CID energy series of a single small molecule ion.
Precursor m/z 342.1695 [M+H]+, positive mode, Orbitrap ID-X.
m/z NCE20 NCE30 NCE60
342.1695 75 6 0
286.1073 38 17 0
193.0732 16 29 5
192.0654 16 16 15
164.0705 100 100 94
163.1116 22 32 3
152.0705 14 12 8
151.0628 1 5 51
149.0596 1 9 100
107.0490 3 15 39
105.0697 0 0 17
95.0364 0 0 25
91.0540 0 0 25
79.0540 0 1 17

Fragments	286.1073 C16H16NO4+; 193.0732 C10H11NO3+; 192.0654 C10H10NO3+; 164.0705 C9H10NO2+; 163.1116 C11H15O+; 152.0705 C8H10NO2+; 151.0628 C8H9NO2+; 107.0490 C7H7O+
Formula	C20H23NO4
Smiles	CCC(C)c1ccc(OCC(=O)Nc2ccc3c(c2)OCCO3)cc1
